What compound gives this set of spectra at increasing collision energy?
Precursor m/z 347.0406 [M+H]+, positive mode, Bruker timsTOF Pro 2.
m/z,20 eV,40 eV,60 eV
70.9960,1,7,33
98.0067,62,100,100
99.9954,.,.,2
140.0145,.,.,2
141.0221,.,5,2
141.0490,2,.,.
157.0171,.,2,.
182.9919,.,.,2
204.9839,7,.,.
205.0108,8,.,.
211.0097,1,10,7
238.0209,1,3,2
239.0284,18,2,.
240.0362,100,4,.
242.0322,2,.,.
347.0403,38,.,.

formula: C12H15ClN4O2S2
smiles: CCNc1ncc(S(=O)(=O)N(C)Cc2cscn2)cc1Cl
name: 5-chloro-6-(ethylamino)-N-methyl-N-[(1,3-thiazol-4-yl)methyl]pyridine-3-sulfonamide
